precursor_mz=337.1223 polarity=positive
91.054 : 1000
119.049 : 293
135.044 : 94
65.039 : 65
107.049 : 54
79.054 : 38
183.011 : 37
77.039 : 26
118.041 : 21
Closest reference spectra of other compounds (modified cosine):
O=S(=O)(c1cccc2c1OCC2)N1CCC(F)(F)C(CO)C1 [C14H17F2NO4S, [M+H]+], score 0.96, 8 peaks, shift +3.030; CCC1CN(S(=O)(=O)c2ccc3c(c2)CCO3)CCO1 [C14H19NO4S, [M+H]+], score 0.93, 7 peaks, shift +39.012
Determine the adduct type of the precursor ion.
[M+H]+
Monoisotopic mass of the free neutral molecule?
336.1144
Formula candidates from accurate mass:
C16H20N2O4S (+1.9 ppm), C17H16N6S (-2.1 ppm), C14H22F2N2OS2 (+2.6 ppm), C14H22FO6P (+3.6 ppm); 78 CHNOPSFCl formulas within 10 ppm
Which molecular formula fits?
C16H20N2O4S
Diagnostic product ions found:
91.054 = benzyl/tropylium; 77.039 = phenyl
Translate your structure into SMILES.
O=C(NC1CN(S(=O)(=O)c2cccc3c2OCC3)C1)C1CCC1
Assigned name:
N-[1-(2,3-dihydro-1-benzofuran-7-sulfonyl)azetidin-3-yl]cyclobutanecarboxamide
Instrument:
Bruker timsTOF Pro 2
CE:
60 eV
Collision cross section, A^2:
175.2
